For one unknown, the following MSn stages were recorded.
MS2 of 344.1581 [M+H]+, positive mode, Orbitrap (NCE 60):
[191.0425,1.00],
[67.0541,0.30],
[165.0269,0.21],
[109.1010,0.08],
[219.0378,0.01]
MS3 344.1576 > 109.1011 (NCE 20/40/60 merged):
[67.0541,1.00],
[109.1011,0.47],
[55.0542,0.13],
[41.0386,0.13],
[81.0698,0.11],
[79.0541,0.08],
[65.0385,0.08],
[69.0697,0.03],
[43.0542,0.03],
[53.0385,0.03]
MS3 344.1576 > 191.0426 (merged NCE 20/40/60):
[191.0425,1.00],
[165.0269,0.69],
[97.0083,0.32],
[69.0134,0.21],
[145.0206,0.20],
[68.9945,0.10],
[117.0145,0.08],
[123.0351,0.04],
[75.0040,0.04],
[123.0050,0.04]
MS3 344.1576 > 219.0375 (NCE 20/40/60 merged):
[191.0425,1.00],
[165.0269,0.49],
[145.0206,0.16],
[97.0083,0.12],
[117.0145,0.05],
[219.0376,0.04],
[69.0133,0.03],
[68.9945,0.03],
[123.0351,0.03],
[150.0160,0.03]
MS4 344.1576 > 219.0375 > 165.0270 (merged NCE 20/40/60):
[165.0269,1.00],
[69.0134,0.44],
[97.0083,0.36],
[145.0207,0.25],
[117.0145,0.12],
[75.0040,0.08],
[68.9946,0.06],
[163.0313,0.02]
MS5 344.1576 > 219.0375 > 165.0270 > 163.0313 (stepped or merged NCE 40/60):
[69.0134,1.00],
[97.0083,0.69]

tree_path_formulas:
C16H21F3N3O2+ -(C8H8F3N3O2)-> C8H13+
C16H21F3N3O2+ -(C9H15NO)-> C7H6F3N2O+
C16H21F3N3O2+ -(C8H15N)-> C8H6F3N2O2+ -(C3H2O)-> C5H4F3N2O+
1. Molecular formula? C16H20F3N3O2
2. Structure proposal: C(C)(C(=O)NCCC1=CCCCC1)n1nc(C(F)(F)F)ccc1=O
